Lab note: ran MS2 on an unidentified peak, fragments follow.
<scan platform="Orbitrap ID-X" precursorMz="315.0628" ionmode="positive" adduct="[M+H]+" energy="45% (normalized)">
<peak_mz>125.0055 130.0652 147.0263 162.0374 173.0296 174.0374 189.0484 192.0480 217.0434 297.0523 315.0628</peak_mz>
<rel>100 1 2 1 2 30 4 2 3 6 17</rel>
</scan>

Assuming [M+H]+, subtracting the adduct gives 315.0628 - 1.0073 = 314.0555 Da for the neutral.
41 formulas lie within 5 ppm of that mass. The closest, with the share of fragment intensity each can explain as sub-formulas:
C13H15FN2O2S2 -1.2 ppm, 100%
C10H13F3N2O4S +2.3 ppm, 74%
C16H14N2OS2 +2.4 ppm, 100%
Coverage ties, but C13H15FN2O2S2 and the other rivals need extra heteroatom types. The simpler C16H14N2OS2 is right (+2.4 ppm; RDBE 11).
Product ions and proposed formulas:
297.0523 C16H13N2S2+, loss of water (H2O)
189.0484 C10H9N2S+, loss of C6H6OS
174.0374 C10H8NS+, loss of C6H7NOS
125.0055 C6H5OS+, loss of C10H10N2S
Suggested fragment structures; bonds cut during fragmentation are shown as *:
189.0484 *NCc1cncc(-c2cccs2)c1
174.0374 *Cc1cncc(-c2cccs2)c1
125.0055 *C(=O)c1ccc(C)s1
Candidate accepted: Cc1ccc(C(=O)NCc2cncc(-c3cccs3)c2)s1, C16H14N2OS2.
